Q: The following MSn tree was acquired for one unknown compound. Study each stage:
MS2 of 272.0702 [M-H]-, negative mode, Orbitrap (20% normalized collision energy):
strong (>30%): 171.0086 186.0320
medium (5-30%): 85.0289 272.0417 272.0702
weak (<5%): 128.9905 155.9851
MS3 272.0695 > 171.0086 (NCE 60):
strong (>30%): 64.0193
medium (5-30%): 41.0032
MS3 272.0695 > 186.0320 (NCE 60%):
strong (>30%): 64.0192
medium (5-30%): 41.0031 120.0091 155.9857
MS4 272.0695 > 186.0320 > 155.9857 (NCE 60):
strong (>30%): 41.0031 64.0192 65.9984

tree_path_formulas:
C12H15ClNO4- -(C4H6O2)-> C8H9ClNO2- -(C2H6)-> C6H3ClNO2-
1. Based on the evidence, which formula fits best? C12H16ClNO4
2. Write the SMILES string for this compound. COc1cc(NC(=O)CCCO)c(OC)cc1Cl
